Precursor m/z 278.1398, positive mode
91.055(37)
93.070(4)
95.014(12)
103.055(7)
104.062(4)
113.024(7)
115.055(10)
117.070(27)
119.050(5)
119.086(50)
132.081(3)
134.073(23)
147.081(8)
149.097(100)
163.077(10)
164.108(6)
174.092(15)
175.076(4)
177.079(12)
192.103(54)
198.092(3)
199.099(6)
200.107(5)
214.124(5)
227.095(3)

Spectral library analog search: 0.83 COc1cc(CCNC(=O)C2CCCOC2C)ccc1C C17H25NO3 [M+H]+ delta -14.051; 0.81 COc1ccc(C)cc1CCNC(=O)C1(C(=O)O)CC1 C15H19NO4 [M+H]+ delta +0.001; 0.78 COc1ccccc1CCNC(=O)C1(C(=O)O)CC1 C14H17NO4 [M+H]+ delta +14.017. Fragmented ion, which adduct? [M+H]+. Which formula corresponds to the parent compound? C15H19NO4. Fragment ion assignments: 192.103 C11H14NO2+, 149.097 C10H13O+, 119.086 C9H11+, 117.070 C9H9+, 91.055 C7H7+. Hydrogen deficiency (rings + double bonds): 7. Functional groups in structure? carboxylic acid; amide; methoxy; benzene ring. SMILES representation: COc1cc(CCNC(=O)C2(C(=O)O)CC2)ccc1C. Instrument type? Bruker timsTOF Pro 2. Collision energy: 40 eV.
